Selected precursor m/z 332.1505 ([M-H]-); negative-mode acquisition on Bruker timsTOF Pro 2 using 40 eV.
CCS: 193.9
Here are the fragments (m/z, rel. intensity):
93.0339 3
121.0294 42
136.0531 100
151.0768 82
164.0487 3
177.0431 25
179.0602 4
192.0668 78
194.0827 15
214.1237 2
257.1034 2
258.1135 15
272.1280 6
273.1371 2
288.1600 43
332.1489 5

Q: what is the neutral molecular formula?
C18H23NO5
Give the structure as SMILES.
C1CC2CN(C(=O)c3cc(OC)c(OC)cc3C)CC2(C(=O)O)C1
